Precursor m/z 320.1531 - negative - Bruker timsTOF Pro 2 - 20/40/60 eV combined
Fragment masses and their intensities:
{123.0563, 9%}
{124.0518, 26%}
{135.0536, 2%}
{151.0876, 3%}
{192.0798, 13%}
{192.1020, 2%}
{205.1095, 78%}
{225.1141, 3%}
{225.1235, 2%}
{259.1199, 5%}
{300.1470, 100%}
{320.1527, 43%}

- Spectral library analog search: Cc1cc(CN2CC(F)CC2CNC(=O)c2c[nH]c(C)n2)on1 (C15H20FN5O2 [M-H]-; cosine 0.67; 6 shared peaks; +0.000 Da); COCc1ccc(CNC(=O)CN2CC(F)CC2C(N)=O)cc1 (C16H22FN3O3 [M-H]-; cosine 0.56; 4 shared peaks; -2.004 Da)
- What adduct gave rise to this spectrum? [M-H]-
- Formula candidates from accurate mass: C15H20FN5O2 (+0.9 ppm), C17H24ClN3O (-1.3 ppm), C15H23N5OS (-6.1 ppm), C15H25F2NO2S (+9.2 ppm); 25 CHNOPSFCl formulas within 10 ppm
- Formula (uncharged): C15H20FN5O2
- Groups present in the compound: amide; tertiary amine; pyrrolidine; pyrazole
- Connectivity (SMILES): Cc1cc(CN2CC(F)CC2CNC(=O)Cn2cccn2)on1
